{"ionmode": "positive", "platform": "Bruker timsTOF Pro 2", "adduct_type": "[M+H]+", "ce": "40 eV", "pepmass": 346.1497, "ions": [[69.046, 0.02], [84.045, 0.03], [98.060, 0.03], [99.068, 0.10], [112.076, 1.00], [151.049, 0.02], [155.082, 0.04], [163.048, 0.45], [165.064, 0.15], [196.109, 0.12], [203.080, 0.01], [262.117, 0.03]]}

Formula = C14H18F3N5O2
Groups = tertiary amine; morpholine; imidazole; trifluoromethyl
Smiles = Cc1noc(C2C(C)OCCN2Cc2nccn2CC(F)(F)F)n1
